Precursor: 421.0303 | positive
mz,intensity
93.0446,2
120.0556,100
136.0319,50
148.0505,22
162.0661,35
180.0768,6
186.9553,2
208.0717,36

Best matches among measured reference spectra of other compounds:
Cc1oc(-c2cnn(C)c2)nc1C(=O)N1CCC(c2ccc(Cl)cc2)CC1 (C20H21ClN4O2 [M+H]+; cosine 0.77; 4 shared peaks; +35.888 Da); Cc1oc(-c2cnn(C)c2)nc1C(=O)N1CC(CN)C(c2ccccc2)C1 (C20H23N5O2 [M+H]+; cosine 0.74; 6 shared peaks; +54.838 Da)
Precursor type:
[M+H]+
Which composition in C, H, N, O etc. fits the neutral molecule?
C17H14BrFN4O3
Structure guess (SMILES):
C1(NC(=O)c2nc(-c3cnn(C)c3)oc2C)COc2cc(F)c(Br)cc21
MS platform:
Orbitrap ID-X
Which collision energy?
NCE 60%
